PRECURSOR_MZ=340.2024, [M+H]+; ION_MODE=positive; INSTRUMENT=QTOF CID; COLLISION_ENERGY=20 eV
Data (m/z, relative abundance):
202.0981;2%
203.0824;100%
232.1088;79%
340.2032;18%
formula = C20H25N3O2
name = 7-(2,3-dicyclopropylazetidine-1-carbonyl)-3,4-dimethyl-1,2,3,4-tetrahydroquinoxalin-2-one
smiles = CC1C(=O)Nc2cc(C(=O)N3CC(C4CC4)C3C3CC3)ccc2N1C
